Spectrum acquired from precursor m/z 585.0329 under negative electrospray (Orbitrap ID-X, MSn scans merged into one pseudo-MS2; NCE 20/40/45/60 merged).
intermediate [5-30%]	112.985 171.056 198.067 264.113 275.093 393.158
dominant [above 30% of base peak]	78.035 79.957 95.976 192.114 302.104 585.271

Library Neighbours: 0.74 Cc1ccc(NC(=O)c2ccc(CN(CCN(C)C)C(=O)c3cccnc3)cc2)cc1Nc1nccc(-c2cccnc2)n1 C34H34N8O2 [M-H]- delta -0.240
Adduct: [M+Cl]-
Formula: C21H23BrN6O5S
Precursor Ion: C21H23BrClN6O5S-
Smiles: NS(=O)(=O)OCC1CC(Nc2ncncc2C(=O)c2ccn(Cc3cccc(Br)c3)n2)CC1O
